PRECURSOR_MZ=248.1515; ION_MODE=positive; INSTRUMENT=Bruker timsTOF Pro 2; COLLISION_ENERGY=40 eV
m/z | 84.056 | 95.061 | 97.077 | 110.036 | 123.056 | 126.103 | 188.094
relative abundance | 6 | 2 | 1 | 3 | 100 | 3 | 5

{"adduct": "[M+H]+", "neutral_mass": "247.1433", "candidate_formulas": "C9H18FN5O2 (-0.9 ppm), C12H17N5O (+3.7 ppm), C7H17F4N5 (+9.0 ppm), C9H21N5OS (-9.9 ppm); 8 CHNOPSFCl formulas within 10 ppm", "formula": "C12H17N5O", "fragments": "188.094 C9H10N5+; 123.056 C6H7N2O+; 84.056 C3H6N3+", "smiles": "CCCn1nccc1NC(=O)c1n[nH]c(C)c1C"}
